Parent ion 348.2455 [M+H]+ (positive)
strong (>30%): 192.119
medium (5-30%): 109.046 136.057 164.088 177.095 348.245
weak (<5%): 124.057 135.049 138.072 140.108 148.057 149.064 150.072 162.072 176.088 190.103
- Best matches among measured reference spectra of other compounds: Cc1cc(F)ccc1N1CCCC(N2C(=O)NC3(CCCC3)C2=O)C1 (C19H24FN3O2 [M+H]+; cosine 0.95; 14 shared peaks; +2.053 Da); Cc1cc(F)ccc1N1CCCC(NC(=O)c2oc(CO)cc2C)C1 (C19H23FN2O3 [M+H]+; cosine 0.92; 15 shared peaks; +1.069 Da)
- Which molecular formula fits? C20H30FN3O
- Can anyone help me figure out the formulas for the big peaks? 192.119 C12H15FN+; 164.088 C10H11FN+; 136.057 C8H7FN+
- Which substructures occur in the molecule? amide; secondary amine; aniline nitrogen; benzene ring; piperidine; aryl fluoride
- Structure, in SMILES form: CC(=O)NC1CCC(NC2CCCN(c3ccc(F)cc3C)C2)CC1
- Which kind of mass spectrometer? Bruker timsTOF Pro 2
- Energy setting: 20/40/60 eV combined
- Collision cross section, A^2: 192.0
